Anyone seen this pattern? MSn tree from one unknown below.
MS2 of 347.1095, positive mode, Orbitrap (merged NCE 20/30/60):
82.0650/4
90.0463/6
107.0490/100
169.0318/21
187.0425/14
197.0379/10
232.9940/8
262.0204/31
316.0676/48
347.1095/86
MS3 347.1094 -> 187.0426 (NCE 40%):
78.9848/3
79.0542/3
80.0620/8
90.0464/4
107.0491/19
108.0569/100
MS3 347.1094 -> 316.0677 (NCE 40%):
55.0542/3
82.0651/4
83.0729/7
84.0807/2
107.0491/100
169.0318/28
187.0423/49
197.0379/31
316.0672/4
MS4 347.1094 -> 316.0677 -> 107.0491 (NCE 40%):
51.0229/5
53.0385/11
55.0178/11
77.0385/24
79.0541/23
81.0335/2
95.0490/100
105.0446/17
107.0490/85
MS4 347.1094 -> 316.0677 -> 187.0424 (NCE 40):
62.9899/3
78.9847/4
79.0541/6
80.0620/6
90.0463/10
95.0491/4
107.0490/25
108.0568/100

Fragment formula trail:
C14H23N2O4S2+ -(CH5N)-> C13H18NO4S2+
{"adduct": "[M+H]+", "formula": "C14H22N2O4S2", "smiles": "CNC1CCN(S(=O)(=O)c2cc(S(C)(=O)=O)ccc2C)CC1"}
